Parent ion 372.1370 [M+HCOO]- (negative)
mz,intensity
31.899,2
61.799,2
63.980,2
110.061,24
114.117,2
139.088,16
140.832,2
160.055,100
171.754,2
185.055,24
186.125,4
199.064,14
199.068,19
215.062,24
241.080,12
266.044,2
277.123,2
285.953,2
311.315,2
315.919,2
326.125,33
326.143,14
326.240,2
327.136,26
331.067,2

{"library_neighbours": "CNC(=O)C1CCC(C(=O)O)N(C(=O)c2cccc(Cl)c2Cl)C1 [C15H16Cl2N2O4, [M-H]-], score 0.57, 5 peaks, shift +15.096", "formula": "C18H18FN3O2", "groups": "amide; benzene ring; aryl fluoride", "smiles": "O=C(NC1CN(C(=O)c2c[nH]cc2-c2ccc(F)cc2)C1)C1CC1", "instrument": "Bruker timsTOF Pro 2", "collision_energy": "40 eV", "ccs": "259.3"}
